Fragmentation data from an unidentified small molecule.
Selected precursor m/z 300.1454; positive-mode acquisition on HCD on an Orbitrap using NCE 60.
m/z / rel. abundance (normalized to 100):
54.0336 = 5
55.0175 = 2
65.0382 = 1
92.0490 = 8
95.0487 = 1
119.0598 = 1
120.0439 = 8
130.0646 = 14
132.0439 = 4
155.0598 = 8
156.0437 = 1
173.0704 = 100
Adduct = [M+H]+
Formula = C15H17N5O2
Smiles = CC(O)Cc1cn(CCc2nc3ccccc3c(=O)[nH]2)nn1
